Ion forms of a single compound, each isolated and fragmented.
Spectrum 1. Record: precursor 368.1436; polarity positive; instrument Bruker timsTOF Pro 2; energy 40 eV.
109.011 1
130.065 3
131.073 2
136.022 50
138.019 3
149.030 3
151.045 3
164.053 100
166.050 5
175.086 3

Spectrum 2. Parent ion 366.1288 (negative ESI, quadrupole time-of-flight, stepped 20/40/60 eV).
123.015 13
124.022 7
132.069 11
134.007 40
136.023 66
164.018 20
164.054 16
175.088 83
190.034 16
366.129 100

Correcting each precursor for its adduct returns 367.1363 from 368.1436 as [M+H]+; 367.1361 from 366.1288 as [M-H]-.
Formula	C20H21N3O2S
Fragments	from the [M-H]- precursor, 190.034 C10H8NOS-; 175.088 C10H11N2O-; 164.018 C8H6NOS-; 136.023 C7H6NS-; 134.007 C7H4NS-
Smiles	c1cccc2c1SCCN2CC(=O)Nc1ccc2c(c1)CCN2C(C)=O
